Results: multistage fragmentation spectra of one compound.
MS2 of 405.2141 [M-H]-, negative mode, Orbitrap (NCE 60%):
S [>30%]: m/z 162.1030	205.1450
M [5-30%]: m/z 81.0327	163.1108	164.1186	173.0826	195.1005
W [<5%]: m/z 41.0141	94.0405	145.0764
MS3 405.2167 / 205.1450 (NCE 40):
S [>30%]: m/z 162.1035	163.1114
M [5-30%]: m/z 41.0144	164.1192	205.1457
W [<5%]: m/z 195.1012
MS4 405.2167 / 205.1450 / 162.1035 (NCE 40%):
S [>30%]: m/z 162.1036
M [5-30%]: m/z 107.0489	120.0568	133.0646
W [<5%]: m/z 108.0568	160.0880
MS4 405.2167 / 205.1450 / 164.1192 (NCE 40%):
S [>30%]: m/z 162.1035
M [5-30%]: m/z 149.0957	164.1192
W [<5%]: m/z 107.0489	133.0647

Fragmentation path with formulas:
C21H25N8O-, minus C10H8N4O gives C11H17N4-, minus C2H5N gives C9H12N3-
C21H25N8O-, minus C10H8N4O gives C11H17N4-, minus C2H3N gives C9H14N3-
- Formula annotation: C21H26N8O
- Structure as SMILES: CC1c2nnc(C3CCCC3)n2CCN1C(=O)Nc1ccn(Cc2ccncc2)n1
